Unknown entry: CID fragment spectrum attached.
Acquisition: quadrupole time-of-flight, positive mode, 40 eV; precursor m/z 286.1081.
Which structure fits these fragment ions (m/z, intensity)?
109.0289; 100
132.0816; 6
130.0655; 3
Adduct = [M+H]+
Formula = C16H15NO4
Smiles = Cc1occc1C(=O)N1Cc2ccccc2CC1C(=O)O
